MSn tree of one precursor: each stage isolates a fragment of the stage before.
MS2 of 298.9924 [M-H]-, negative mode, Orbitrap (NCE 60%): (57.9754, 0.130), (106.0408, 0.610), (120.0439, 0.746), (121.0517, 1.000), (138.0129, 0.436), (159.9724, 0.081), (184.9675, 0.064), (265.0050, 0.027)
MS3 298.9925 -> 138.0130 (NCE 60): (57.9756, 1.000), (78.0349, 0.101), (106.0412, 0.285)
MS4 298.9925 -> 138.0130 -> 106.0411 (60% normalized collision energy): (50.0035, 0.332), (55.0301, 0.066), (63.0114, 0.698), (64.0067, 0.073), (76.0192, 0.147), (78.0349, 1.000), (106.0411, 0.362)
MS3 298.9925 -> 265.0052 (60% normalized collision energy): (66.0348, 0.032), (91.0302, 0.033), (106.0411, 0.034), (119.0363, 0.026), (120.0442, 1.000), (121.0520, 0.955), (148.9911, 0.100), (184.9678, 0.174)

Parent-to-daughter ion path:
C11H9Cl2N4S- -(C6H5Cl2N)-> C5H4N3S- -(S)-> C5H4N3-
C11H9Cl2N4S- -(H2S)-> C11H7Cl2N4-
- So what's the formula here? C11H10Cl2N4S
- Deduced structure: Cc1cc2n(n1)SC(Nc1cc(Cl)ccc1Cl)N2
- So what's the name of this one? N-(2,5-dichlorophenyl)-6-methyl-1,2-dihydropyrazolo[1,5-b][1,2,4]thiadiazol-2-amine
